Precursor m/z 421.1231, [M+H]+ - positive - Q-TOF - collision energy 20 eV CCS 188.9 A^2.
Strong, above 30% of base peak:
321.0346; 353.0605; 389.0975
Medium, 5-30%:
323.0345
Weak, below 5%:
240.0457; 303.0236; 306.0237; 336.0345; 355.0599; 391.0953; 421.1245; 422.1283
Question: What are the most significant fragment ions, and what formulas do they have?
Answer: 389.0975 C19H18FN2O4S+, 353.0605 C15H14FN2O5S+, 321.0346 C14H10FN2O4S+
Question: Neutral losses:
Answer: CH4O (methanol) to 389.0975
Question: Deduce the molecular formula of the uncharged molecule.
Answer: C20H21FN2O5S
Question: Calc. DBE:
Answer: 11
Question: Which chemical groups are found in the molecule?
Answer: ester; amide; methoxy; sulfonamide; benzene ring; aryl fluoride
Question: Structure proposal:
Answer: COC(=O)c1ccc(F)c(NC(=O)c2cccc(S(=O)(=O)NC3CCCC3)c2)c1
